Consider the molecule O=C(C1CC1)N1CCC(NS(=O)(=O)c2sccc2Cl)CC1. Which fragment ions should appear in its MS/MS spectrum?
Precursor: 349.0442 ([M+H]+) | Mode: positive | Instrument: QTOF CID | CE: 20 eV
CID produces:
349.045 999
281.019 856
152.108 617
84.082 251
231.081 65
110.060 55
69.034 36
CCS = 170.9
